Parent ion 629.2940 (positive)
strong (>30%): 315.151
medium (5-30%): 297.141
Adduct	[2M+H]+
Formula	C18H19FN2O2
Fragments	315.151 C18H20FN2O2+
Smiles	O=C1C(Nc2cccc(CO)c2)CCCN1c1cccc(F)c1
Name	1-(3-fluorophenyl)-3-{[3-(hydroxymethyl)phenyl]amino}piperidin-2-one
Instrument	Bruker timsTOF Pro 2
Collision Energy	20 eV
Ccs	236.9
